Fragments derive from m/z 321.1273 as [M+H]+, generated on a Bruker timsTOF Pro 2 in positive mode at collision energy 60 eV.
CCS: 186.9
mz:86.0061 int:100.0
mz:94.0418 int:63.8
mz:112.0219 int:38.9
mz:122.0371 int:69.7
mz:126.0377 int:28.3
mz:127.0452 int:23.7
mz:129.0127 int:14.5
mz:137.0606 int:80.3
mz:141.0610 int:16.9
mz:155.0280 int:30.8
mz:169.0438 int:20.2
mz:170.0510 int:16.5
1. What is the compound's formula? C16H20N2O3S
2. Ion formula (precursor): C16H21N2O3S+
3. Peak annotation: 169.0438 C7H9N2OS+, 141.0610 C7H11NS+, 137.0606 C8H9O2+, 127.0452 C6H9NS+, 126.0377 C6H8NS+, 122.0371 C7H6O2+, 94.0418 C6H6O+, 86.0061 C3H4NS+
4. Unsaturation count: 8
5. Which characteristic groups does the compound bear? amide; phenol; methoxy; benzene ring; thiazole
6. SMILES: COc1cc(CNC(=O)c2cnc(C(C)(C)C)s2)ccc1O
